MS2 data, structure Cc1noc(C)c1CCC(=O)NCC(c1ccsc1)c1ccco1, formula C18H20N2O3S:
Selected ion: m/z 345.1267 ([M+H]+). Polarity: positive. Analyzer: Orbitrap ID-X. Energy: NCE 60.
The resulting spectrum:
109.0106:100% <C6H5S+>, 93.0334:22% <C6H5O+>, 115.0542:21%, 110.0600:19% <C6H8NO+>, 68.0493:11% <C4H6N+>, 126.0371:7% <C6H8NS+>, 152.0707:6% <C8H10NO2+>, 134.0185:6% <C8H6S+>, 65.0384:5% <C5H5+>, 177.0371:5% <C10H9OS+>, 149.0420:5% <C9H9S+>, 82.0650:4% <C5H8N+>, 116.0620:3%, 97.0106:3% <C5H5S+>, 43.0178:2% <C2H3O+>
